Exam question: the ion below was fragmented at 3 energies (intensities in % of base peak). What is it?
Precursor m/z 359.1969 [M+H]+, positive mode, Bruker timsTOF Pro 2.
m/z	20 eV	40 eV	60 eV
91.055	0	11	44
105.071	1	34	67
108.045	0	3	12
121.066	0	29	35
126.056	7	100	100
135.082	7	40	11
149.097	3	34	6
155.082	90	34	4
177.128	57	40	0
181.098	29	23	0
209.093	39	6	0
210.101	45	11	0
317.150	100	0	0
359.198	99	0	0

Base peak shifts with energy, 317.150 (C17H21N2O4+) first, then 126.056 (C6H8NO2+) at the top of the ramp.
1. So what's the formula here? C20H26N2O4
2. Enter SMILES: C1C(c2cc(CO)on2)CN1C(=O)C(C)Oc1cc(C)ccc1C(C)C
3. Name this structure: 1-{3-[5-(hydroxymethyl)-1,2-oxazol-3-yl]azetidin-1-yl}-2-[5-methyl-2-(propan-2-yl)phenoxy]propan-1-one
